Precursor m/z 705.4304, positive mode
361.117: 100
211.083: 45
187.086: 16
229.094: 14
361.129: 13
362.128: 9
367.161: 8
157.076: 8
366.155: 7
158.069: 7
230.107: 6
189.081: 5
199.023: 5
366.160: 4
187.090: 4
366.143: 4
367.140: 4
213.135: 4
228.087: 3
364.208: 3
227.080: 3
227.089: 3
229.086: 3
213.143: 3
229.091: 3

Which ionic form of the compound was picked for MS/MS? [2M+Na]+. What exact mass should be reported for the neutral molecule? 341.2216. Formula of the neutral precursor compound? C19H27N5O. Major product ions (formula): 213.135 C12H18N2Na+; 211.083 C11H12N2NaO+; 187.086 C11H11N2O+; 158.069 C7H9N3Na+; 157.076 C10H9N2+. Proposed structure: CC(C)n1cc(NC(=O)N(C)C2CCCN(c3ccccc3)C2)cn1. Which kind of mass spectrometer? Bruker timsTOF Pro 2. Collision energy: 60 eV. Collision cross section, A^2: 260.1.
